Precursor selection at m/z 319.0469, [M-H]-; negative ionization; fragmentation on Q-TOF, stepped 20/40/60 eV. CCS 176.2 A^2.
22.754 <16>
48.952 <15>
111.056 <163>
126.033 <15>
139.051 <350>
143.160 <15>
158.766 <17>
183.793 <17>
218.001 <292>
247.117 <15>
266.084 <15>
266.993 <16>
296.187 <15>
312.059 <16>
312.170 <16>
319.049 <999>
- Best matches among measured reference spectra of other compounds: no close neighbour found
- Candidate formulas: C13H12ClF3N2O2 (+0.7 ppm), C16H11ClF2N2O (+4.3 ppm), C9H19ClFN2O3PS (+4.8 ppm); 88 CHNOPSFCl formulas within 10 ppm
- Anyone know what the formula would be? C13H12ClF3N2O2
- Interpreted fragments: 139.051 C6H7N2O2-, 111.056 C5H7N2O-
- Assigned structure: C=CCNC(=O)CNC(=O)c1cc(Cl)cc(C(F)(F)F)c1
